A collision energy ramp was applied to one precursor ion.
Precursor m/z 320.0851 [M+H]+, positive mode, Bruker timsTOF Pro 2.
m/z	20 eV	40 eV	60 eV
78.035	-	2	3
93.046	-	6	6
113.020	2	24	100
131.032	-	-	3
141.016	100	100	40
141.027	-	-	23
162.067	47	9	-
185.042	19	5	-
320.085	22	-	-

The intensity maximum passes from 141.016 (C7H3F2O+) at low energy to 113.020 (C6H3F2+) at high energy.
FRAGMENTS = 185.042 C9H7F2O2+; 162.067 C8H8N3O+; 141.016 C7H3F2O+; 113.020 C6H3F2+
FORMULA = C15H11F2N3O3
SMILES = O=C(OCCn1nc2ccccn2c1=O)c1ccc(F)c(F)c1
